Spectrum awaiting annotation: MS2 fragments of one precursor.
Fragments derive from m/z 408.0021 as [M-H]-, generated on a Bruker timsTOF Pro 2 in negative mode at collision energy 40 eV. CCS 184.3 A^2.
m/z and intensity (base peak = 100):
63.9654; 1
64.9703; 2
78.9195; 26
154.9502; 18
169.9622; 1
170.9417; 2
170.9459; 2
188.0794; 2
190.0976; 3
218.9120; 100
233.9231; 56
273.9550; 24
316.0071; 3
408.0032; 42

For [M-H]- the neutral molecule weighs 408.0021 + 1.0073 = 409.0094.
Allowing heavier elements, C16H16BrN3O3S fits at -0.5 ppm (RDBE 10).
Major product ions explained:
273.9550 C9H9BrNO2S-, loss of C7H6N2O
233.9231 C6H5BrNO2S-, loss of C10H10N2O
218.9120 C6H4BrO2S-, loss of C10H11N3O
190.0976 C10H12N3O-, loss of C6H3BrO2S
154.9502 C6H4Br-, loss of C10H11N3O3S
78.9195 Br-, loss of C16H15N3O3S; bromide
Parts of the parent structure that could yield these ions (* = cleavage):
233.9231 *NS(=O)(=O)c1ccc(Br)cc1
218.9120 *S(=O)(=O)c1ccc(Br)cc1
190.0976 *NC1CCN(C(=O)c2ccccn2)C1
154.9502 *c1ccc(Br)cc1
Candidate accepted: S(=O)(=O)(NC1CCN(C(=O)c2ccccn2)C1)c1ccc(Br)cc1, C16H16BrN3O3S.
